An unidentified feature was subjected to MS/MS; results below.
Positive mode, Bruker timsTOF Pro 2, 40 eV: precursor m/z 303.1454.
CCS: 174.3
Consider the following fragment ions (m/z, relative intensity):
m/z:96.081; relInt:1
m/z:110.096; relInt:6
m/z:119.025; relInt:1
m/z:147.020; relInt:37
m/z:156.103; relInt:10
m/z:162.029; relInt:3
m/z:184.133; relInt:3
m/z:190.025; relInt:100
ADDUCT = [M+H]+
NEUTRAL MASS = 302.1379
PRECURSOR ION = C15H19N4O3+
FRAGMENTS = 190.025 C8H4N3O3+, 147.020 C7H3N2O2+, 110.096 C7H12N+
FORMULA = C15H18N4O3
RDBE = 9
GROUPS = amide; pyridine; pyrimidine
SMILES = CC1(C)CN(C(=O)c2cnc3[nH]c(=O)[nH]c(=O)c3c2)C1(C)C
NAME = 6-(2,2,3,3-tetramethylazetidine-1-carbonyl)-1H,2H,3H,4H-pyrido[2,3-d]pyrimidine-2,4-dione
